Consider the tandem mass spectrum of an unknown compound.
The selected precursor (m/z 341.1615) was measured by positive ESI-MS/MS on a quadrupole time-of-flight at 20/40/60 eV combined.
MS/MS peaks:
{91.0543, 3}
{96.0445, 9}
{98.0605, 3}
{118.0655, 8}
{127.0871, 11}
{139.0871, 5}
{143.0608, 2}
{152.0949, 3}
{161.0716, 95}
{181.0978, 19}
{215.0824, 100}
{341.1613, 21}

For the [M+H]+ case the neutral comes to 341.1615 - 1.0073 = 340.1542 Da.
50 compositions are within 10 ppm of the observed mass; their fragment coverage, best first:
C18H20N4O3 +2.0 ppm, 100%
C13H21ClN8O +4.5 ppm, 100%
C12H21N8O2P +5.0 ppm, 100%
Coverage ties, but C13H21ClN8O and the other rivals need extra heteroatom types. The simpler C18H20N4O3 is right (+2.0 ppm; RDBE 11).
Interpreting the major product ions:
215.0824 C12H11N2O2+, loss of C6H10N2O
181.0978 C9H13N2O2+, loss of C9H8N2O
161.0716 C9H9N2O+, loss of C9H12N2O2
127.0871 C6H11N2O+, loss of C12H10N2O2
96.0445 C5H6NO+, loss of C13H15N3O2
For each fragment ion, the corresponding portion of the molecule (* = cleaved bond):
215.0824 *C(=O)CCn1cnc2c(C)cccc2c1=O
181.0978 *CCC(=O)N(C)Cc1cc(C)on1
161.0716 *n1cnc2c(C)cccc2c1=O
127.0871 *N(C)Cc1cc(C)on1
What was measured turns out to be Cc1cc(CN(C)C(=O)CCn2cnc3c(C)cccc3c2=O)no1, i.e. C18H20N4O3.
